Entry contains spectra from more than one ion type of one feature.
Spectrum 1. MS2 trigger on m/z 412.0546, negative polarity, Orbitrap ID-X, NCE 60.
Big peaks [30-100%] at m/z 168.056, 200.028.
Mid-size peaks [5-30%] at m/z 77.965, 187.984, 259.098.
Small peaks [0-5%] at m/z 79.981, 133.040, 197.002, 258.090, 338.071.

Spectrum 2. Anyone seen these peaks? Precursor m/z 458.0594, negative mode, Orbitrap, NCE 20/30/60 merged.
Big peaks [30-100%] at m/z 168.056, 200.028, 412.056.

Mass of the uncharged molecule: 413.0619 from 412.0546 as [M-H]-, 413.0612 from 458.0594 as [M+HCOO]-.
Q: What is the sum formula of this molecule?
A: C18H15N5O3S2
Q: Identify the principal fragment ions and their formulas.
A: from the [M-H]- precursor, 197.002 C7H5N2O3S-, 77.965 NO2S-
Q: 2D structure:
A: NS(=O)(=O)c1ccc(NC(=O)CSc2nnc3ccc4ccccc4n23)cc1
